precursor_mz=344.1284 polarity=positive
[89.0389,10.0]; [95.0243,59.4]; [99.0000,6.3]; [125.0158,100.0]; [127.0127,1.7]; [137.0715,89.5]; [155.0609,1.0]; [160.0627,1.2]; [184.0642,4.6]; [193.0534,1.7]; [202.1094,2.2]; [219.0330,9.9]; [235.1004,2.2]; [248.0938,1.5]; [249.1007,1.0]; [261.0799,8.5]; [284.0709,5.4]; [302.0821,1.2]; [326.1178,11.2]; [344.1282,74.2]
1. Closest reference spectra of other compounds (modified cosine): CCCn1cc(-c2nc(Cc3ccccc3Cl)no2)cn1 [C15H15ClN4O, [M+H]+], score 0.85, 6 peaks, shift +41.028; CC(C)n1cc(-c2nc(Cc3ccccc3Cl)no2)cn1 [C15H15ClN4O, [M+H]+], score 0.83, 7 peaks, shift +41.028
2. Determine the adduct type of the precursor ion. [M+H]+
3. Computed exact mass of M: 343.1200
4. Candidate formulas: C12H26NO6PS (-2.1 ppm), C17H18ClN5O (+3.3 ppm), C11H23ClFN5O2S (-9.8 ppm); 68 CHNOPSFCl formulas within 10 ppm
5. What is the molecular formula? C17H18ClN5O
6. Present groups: amide; benzene ring; pyrazole; aryl chloride
7. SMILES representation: CC(C)n1ccc(C(=O)Nc2ccnn2Cc2cccc(Cl)c2)n1
8. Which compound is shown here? N-{1-[(3-chlorophenyl)methyl]-1H-pyrazol-5-yl}-1-(propan-2-yl)-1H-pyrazole-3-carboxamide
9. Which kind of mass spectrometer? Bruker timsTOF Pro 2
10. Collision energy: stepped 20/40/60 eV
11. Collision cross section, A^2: 186.8
